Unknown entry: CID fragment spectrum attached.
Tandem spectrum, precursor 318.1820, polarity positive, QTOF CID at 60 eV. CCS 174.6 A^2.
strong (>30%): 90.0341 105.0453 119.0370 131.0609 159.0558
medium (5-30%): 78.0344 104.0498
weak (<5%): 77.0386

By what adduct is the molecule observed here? [M+H]+
Computed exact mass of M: 317.1739
Calculated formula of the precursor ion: C17H24N3O3+
What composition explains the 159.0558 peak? C9H7N2O+
The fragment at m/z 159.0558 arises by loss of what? C8H17NO2
Formula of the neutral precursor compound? C17H23N3O3
Proposed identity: methyl 3-(1-{3-methylimidazo[1,5-a]pyridin-1-yl}-N-(2-methylpropyl)formamido)propanoate
SMILES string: COC(=O)CCN(CC(C)C)C(=O)c1nc(C)n2ccccc12
